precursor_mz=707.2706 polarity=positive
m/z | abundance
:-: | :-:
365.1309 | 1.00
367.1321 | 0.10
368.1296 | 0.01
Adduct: [2M+Na]+
Formula: C19H22N2O2S
Instrument: Bruker timsTOF Pro 2
Collision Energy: 20 eV
Ccs: 268.4
